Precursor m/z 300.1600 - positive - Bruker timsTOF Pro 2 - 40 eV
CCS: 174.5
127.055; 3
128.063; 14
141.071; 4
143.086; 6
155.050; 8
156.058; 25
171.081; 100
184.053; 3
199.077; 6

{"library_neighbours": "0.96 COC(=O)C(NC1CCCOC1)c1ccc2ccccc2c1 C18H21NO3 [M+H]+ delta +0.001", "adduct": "[M+H]+", "candidate_formulas": "C15H22FNO4 (-1.9 ppm), C18H21NO3 (+1.9 ppm), C13H22ClN5O (+4.8 ppm); 25 CHNOPSFCl formulas within 10 ppm", "formula": "C18H21NO3", "precursor_ion": "C18H22NO3+", "rdbe": "9", "smiles": "COC(=O)C(NC1CCOCC1)c1ccc2ccccc2c1"}
